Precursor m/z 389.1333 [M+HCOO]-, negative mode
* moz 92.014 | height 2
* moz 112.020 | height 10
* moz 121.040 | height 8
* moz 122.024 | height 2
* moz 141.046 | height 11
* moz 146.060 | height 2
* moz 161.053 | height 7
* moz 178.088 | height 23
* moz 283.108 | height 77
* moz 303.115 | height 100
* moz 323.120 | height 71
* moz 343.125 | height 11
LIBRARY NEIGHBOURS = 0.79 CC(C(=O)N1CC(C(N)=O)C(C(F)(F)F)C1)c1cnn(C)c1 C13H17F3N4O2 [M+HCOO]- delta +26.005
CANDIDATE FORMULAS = C16H19F3N2O3 (+0.9 ppm), C14H24N4O2S2 (+3.0 ppm), C10H24N4O7S (-4.3 ppm), C13H28O6S2 (+6.9 ppm), C22H17FN2O (+7.6 ppm); 70 CHNOPSFCl formulas within 10 ppm
FORMULA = C16H19F3N2O3
FRAGMENTS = 343.125 C16H18F3N2O3-, 323.120 C16H17F2N2O3-, 303.115 C16H16FN2O3-, 283.108 C16H15N2O3-, 178.088 C10H12NO2-
NEUTRAL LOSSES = CH2O2 (formic acid from the adduct) to 343.125
SMILES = COc1ccccc1CCC(=O)N1CC(C(N)=O)C(C(F)(F)F)C1
INSTRUMENT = Bruker timsTOF Pro 2
COLLISION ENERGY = 20 eV
CCS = 191.8
